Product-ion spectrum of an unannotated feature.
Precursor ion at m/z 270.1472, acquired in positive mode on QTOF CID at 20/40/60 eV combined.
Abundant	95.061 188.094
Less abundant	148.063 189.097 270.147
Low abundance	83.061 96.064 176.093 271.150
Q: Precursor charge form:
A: [M+H]+
Q: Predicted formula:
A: C13H15N7
Q: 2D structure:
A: Cn1cc(CNc2ncnc3c2ncn3C2CC2)cn1
